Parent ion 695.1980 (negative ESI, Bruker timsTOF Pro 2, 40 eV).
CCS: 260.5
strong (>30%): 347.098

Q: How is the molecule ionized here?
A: [2M-H]-
Q: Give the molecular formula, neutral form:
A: C16H14F2N4O3
